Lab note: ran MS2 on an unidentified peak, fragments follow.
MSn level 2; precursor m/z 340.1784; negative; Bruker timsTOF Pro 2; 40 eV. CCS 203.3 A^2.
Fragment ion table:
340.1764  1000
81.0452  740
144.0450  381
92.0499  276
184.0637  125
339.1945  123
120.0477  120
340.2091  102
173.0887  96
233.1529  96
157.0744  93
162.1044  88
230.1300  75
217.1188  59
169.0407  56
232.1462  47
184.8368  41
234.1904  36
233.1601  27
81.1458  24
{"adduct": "[M-H]-", "precursor_ion": "C18H22N5O2-", "fragments": "144.0450 C9H6NO-; 92.0499 C6H6N-; 81.0452 C4H5N2-", "formula": "C18H23N5O2", "rdbe": "10", "name": "3-methyl-N-[2-(4-methyl-1,4-diazepane-1-carbonyl)phenyl]-1H-pyrazole-5-carboxamide", "smiles": "Cc1cc(C(=O)Nc2ccccc2C(=O)N2CCCN(C)CC2)[nH]n1"}
